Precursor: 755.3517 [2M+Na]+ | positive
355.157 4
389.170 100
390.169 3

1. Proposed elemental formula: C19H22N6O2
2. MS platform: Bruker timsTOF Pro 2
3. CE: 40 eV
4. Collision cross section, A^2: 266.9
